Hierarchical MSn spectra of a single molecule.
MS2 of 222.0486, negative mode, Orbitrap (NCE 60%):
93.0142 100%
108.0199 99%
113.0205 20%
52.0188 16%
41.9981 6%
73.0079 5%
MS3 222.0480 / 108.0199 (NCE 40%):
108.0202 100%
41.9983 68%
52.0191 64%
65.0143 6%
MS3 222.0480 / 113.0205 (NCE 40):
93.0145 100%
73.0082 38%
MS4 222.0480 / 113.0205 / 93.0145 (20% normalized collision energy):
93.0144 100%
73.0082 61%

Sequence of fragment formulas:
C10H6F2N3O-, minus C6H4F2 gives C4H2N3O-
C10H6F2N3O-, minus C4H3N3O gives C6H3F2-, minus FH gives C6H2F-
Adduct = [M-H]-
Formula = C10H7F2N3O
Smiles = O=C(Nc1ccn[nH]1)c1c(F)cccc1F
Name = CRAC intermediate 1
